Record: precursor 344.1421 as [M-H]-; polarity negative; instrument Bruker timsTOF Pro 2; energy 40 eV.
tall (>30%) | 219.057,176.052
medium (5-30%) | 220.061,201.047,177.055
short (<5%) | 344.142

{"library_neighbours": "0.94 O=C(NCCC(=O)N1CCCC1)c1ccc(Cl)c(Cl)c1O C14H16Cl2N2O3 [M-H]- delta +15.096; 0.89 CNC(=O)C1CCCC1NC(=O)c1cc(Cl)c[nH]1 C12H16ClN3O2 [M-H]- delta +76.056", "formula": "C18H20FN3O3", "fragments": "219.057 C11H8FN2O2-; 201.047 C11H6FN2O-; 176.052 C10H7FNO-", "smiles": "Cc1cc(F)cc2c(=O)c(C(=O)NCCC(=O)N3CCCC3)c[nH]c12", "name": "6-fluoro-8-methyl-4-oxo-N-[3-oxo-3-(pyrrolidin-1-yl)propyl]-1,4-dihydroquinoline-3-carboxamide"}
